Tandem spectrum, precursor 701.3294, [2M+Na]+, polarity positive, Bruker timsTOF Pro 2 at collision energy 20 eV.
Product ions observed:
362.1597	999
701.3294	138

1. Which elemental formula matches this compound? C18H21N5O2
2. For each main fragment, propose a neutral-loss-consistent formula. 362.1597 C18H21N5NaO2+
